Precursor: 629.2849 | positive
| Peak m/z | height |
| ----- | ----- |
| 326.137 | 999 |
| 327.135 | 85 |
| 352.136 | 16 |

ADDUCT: [2M+Na]+
NEUTRAL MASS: 303.1471
FORMULA: C17H21NO4
FRAGMENTS: 326.137 C17H21NNaO4+
INSTRUMENT: Bruker timsTOF Pro 2
COLLISION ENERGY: 40 eV
CCS: 239.4
